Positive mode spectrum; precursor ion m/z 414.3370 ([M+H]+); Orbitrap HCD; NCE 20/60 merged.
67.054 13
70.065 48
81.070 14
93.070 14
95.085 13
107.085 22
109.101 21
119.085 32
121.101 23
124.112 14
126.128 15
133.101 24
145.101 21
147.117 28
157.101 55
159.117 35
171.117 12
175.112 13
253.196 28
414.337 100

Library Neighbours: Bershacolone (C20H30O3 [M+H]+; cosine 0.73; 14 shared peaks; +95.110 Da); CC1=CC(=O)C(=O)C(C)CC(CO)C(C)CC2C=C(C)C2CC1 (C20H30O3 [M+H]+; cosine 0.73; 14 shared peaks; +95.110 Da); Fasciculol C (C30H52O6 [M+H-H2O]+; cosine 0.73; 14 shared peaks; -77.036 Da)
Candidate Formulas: C20H43N7S (-0.8 ppm), C27H43NO2 (+0.8 ppm), C17H41F2N7O2 (+1.8 ppm), C22H44ClN5 (+2.9 ppm); 7 CHNOPSFCl formulas within 5 ppm
Formula: C27H43NO2
Class: Steroidal alkaloids
Smiles: CC1CCC2(NC1)OC1CC3C4CC=C5CC(O)CCC5(C)C4CCC3(C)C1C2C
Name: solasodine
Reported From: Solanum laciniatum, Solanum aviculare, Solanum aculeatissimum, Solanum laxum and others
